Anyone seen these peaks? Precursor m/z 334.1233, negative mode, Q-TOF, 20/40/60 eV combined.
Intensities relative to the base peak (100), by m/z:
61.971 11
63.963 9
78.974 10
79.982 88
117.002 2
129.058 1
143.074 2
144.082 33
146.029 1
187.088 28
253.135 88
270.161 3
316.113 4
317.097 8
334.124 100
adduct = [M-H]-
neutral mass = 335.1304
formula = C16H21N3O3S
fragments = 317.097 C16H17N2O3S-; 253.135 C16H17N2O-; 187.088 C11H11N2O-; 144.082 C10H10N-; 79.982 H2NO2S-; 78.974 HNO2S-; 63.963 O2S-; 61.971 NOS-
groups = amide, sulfonamide, benzene ring, indole, pyrrolidine
smiles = Cc1ccc2[nH]c(C(=O)N3CCCC3CS(N)(=O)=O)cc2c1C
